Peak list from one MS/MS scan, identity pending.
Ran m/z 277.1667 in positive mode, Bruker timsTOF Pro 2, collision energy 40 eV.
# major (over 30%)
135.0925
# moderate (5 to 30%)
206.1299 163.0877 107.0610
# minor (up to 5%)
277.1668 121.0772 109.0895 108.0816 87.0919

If [M+H]+ is correct, the neutral compound is 277.1667 - 1.0073 = 276.1594 Da.
10 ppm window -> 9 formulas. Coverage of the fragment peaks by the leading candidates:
C11H21FN4O3 -1.3 ppm, 3%
C14H20N4O2 +2.9 ppm, 100%
C12H25N2O3P -3.1 ppm, 3%
C9H21ClN8 +6.0 ppm, 18%
We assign C14H20N4O2, which fits the MS/MS peaks best (+2.9 ppm; RDBE = 7).
Top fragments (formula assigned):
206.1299 C11H16N3O+, loss of C3H5NO
163.0877 C9H11N2O+, loss of C5H10N2O
135.0925 C8H11N2+, loss of C6H10N2O2
121.0772 C7H9N2+, loss of C7H12N2O2
107.0610 C6H7N2+, loss of C8H14N2O2
Candidate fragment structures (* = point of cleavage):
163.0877 *C(=O)Cc1cnn2c1CCCC2
135.0925 *Cc1cnn2c1CCCC2
121.0772 *c1cnn2c1CCCC2
Confirmed: C(C(=O)N1CCNC(=O)C1C)c1cnn2c1CCCC2 (C14H20N4O2).
